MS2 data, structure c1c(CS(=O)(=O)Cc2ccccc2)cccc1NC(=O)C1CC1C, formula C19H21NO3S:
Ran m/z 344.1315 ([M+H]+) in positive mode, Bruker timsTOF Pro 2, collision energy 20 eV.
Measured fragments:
big peaks: 188.108. mid-size peaks: 91.055, 196.113, 197.119, 198.127, 279.161, 326.122, 344.132. small peaks: 83.049, 132.045, 160.113, 244.079, 278.154.
